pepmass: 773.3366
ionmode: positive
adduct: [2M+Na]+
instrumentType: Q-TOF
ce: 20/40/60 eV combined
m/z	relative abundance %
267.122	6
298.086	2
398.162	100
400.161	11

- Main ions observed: 267.122 C13H16N4NaO+
- Anyone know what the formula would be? C18H25N5O2S
- Which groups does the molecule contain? amide; thioether; benzene ring; morpholine
- Structure, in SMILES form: n1(-c2ccc(C)cc2)c(SCC(=O)NCCC)nnc1N1CCOCC1
- Exam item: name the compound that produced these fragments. 2-{[4-(4-methylphenyl)-5-(morpholin-4-yl)-4H-1,2,4-triazol-3-yl]sulfanyl}-N-propylacetamide
